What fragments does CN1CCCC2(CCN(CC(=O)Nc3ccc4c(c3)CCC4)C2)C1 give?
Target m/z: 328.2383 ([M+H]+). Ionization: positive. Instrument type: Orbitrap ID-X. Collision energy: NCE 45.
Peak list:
{"data": {"58.0651": 20, "94.0651": 3, "96.0807": 3, "110.0964": 4, "122.0964": 19, "124.1120": 100, "136.1121": 3, "138.1277": 3, "146.0964": 11, "167.1544": 46}}
